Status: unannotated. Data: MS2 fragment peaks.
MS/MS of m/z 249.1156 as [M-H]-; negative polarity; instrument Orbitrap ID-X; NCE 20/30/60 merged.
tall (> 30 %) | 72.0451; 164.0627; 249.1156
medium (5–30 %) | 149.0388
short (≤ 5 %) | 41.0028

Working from [M-H]-: M = 249.1156 + 1.0073 = 250.1229 Da.
Formula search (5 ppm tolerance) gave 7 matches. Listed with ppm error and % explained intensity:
C12H15FN4O -0.5 ppm, 100%
C15H14N4 +4.1 ppm, 53%
C7H15F5N4 +4.8 ppm, 15%
Result: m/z 72.0451 explained (C3H6NO-, C12H15FN4O); not explained (C15H14N4).
We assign C12H15FN4O, which fits the MS/MS peaks best (-0.5 ppm; RDBE = 7).
Fragment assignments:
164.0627 C8H7FN3-, loss of C4H7NO
72.0451 C3H6NO-, loss of C9H8FN3
Possible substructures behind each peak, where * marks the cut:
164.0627 *Nc1nc2ccc(F)cc2n1C
72.0451 *CC(=O)NC
Our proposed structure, CNC(=O)CCNc1nc2ccc(F)cc2n1C, matches the formula C12H15FN4O.
